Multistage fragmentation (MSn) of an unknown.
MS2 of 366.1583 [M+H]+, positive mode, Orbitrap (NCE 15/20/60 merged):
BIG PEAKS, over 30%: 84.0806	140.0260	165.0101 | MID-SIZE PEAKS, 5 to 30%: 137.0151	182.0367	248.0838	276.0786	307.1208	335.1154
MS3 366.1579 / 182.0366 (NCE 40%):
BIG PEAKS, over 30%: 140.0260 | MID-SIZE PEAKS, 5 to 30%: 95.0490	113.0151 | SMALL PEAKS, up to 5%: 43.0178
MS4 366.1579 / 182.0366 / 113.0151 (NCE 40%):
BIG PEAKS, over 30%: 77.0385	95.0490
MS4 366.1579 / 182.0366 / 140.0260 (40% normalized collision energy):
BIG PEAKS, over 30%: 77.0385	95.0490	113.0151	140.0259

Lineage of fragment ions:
C18H25ClN3O3+, minus C9H16N2O2 gives C9H9ClNO+, minus C3H3NO gives C6H6Cl+
C18H25ClN3O3+, minus C9H16N2O2 gives C9H9ClNO+, minus C2H2O gives C7H7ClN+
{"formula": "C18H24ClN3O3", "smiles": "CNC(=O)C1(NC(=O)CC(NC(C)=O)c2ccc(Cl)cc2)CCCC1", "name": "1-[3-(4-chlorophenyl)-3-acetamidopropanamido]-N-methylcyclopentane-1-carboxamide"}
